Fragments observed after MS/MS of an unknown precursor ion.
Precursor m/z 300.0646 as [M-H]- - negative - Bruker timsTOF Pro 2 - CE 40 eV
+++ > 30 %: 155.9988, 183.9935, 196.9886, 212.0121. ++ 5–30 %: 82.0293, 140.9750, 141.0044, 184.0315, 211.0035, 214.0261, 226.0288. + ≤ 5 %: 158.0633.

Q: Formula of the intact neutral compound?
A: C13H16ClNO5
Q: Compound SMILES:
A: COc1cc(C(=O)NCCCC(=O)O)cc(Cl)c1OC
